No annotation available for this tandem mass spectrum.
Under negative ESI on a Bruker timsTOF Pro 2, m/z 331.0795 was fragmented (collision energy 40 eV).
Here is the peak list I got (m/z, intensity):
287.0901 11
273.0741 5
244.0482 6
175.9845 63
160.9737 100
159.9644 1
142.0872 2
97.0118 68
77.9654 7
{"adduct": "[M-H]-", "formula": "C13H20N2O4S2", "groups": "carboxylic acid; tertiary amine; sulfonamide; piperidine; thiophene", "smiles": "c1(S(=O)(=O)N2CCC(N(C)CC(=O)O)CC2)sccc1C"}
